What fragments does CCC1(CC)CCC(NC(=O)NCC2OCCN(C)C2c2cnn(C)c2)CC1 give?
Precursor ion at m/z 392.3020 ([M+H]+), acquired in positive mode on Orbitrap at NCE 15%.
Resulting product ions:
M/Z | 112.076 | 156.175 | 182.129 | 194.129 | 211.156 | 237.135 | 310.250 | 392.302
rel_int | 167 | 28 | 213 | 153 | 92 | 1000 | 26 | 770
